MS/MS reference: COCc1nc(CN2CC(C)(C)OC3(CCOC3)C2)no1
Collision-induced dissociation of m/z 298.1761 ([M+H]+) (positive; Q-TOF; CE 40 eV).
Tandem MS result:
<x>70.0653 71.0127 81.0334 82.0653 83.0490 83.0603 84.0809 86.0965 96.0565 96.0815 98.0967 100.1124 109.0765 128.0706 128.1075 184.1339</x>
<intensity>8 2 5 3 8 2 20 10 2 3 100 10 2 4 11 69</intensity>
<ion>"C4H8N+" "C3H3O2+" "C5H5O+" "C5H8N+" "C5H7O+" "C4H7N2+" "C5H10N+" "C5H12N+" "C4H6N3+" "C6H10N+" "C6H12N+" "C6H14N+" "" "C6H10NO2+" "C7H14NO+" "C10H18NO2+"</ion>
Ion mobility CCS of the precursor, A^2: 168.1
